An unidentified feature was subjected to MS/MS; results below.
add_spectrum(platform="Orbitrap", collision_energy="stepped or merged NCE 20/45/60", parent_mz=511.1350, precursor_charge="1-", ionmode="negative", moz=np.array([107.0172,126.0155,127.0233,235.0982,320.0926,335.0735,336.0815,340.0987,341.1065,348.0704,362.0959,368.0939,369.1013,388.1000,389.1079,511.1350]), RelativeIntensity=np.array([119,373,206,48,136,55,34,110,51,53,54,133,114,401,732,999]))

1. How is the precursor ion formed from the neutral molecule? [M-H]-
2. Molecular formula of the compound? C24H22F2N6O3S
3. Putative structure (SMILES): CCN(C)S(=O)(=O)Nc1ccc(F)c(C(=O)c2c[nH]c3ncc(-c4cnc(C5CC5)nc4)cc23)c1F
